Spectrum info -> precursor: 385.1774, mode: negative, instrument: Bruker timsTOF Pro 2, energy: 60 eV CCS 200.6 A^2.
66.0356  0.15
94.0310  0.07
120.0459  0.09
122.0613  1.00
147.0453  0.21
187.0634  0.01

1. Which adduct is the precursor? [M-H]-
2. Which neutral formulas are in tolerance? C21H26N2O5 (+1.3 ppm), C15H35N2O3PS2 (+5.2 ppm), C20H27N4O2P (-6.4 ppm); 87 CHNOPSFCl formulas within 10 ppm
3. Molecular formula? C21H26N2O5
4. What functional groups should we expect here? carboxylic acid; methoxy; tertiary amine; benzene ring
5. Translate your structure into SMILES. c1(OC)cc2c(cc1OC)C(CC(=O)O)N(Cc1noc3c1CCCC3)CC2
